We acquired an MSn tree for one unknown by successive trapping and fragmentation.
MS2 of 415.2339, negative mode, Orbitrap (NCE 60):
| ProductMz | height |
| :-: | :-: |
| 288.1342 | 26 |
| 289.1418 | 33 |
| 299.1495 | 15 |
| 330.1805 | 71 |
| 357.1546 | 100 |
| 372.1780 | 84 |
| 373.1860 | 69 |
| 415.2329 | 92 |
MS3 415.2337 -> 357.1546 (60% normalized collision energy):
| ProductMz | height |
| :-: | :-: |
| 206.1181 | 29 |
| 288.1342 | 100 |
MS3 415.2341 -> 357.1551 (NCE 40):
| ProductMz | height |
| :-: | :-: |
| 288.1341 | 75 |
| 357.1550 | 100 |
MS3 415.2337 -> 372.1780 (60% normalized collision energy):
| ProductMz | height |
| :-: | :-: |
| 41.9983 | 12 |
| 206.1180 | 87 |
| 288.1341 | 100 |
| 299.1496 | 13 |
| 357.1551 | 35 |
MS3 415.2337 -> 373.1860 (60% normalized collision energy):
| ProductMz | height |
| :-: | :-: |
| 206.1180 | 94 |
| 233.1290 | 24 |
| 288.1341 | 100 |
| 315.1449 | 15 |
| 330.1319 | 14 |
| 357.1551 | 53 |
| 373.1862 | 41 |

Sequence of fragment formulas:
C22H31N4O4- -(C4H10)-> C18H21N4O4-
C22H31N4O4- -(C4H10)-> C18H21N4O4-
C22H31N4O4- -(C3H7)-> C19H24N4O4-
C22H31N4O4- -(C3H6)-> C19H25N4O4-
Which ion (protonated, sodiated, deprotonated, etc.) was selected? [M-H]-. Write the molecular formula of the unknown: C22H32N4O4. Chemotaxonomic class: Purines and purine derivatives. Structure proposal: CCCn1c(=O)c2[nH]c(C34CCC(CCC(=O)O)(CC3)CC4)nc2n(CCC)c1=O. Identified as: Tonapofylline.
